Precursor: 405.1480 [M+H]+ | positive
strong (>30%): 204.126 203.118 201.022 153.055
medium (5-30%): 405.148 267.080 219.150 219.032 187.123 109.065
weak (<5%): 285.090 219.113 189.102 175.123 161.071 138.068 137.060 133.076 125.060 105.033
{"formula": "C20H24N2O5S", "smiles": "COc1ccc(S(=O)(=O)Nc2ccc(C)c(N3CCCCC3=O)c2)c(OC)c1", "instrument": "Orbitrap ID-X", "collision_energy": "30% (normalized)"}
